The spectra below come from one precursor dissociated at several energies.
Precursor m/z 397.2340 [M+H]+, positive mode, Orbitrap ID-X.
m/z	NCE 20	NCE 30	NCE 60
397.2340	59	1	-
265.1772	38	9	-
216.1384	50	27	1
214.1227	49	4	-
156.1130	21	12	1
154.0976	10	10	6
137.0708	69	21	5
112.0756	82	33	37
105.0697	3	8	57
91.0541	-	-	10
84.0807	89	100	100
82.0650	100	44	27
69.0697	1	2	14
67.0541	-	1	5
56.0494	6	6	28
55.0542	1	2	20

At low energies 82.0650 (C5H8N+) dominates the spectrum; 84.0807 (C5H10N+) does so at high energies.
Can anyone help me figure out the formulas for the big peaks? 265.1772 C12H21N6O+; 216.1384 C14H18NO+; 214.1227 C14H16NO+; 137.0708 C7H9N2O+; 112.0756 C6H10NO+; 105.0697 C8H9+; 91.0541 C7H7+; 84.0807 C5H10N+
Assigned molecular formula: C21H28N6O2
SMILES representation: n12nnnc1CCC(C(=O)NC1CCN(C(=O)CCc3ccccc3)CC1)CC2
